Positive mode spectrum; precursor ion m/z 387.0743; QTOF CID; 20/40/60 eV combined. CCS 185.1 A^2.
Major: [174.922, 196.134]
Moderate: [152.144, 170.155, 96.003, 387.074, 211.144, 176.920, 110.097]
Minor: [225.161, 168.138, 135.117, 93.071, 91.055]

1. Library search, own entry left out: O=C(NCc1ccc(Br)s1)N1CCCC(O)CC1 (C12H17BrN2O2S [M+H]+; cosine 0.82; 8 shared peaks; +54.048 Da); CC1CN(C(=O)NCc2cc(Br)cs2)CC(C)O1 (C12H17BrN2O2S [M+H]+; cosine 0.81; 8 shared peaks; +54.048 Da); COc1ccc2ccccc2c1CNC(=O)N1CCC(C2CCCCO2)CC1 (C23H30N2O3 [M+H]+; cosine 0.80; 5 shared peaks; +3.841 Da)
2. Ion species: [M+H]+
3. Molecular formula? C16H23BrN2O2S
4. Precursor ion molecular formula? C16H24BrN2O2S+
5. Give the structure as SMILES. O=C(NCc1ccc(Br)s1)N1CCC(C2CCCCO2)CC1
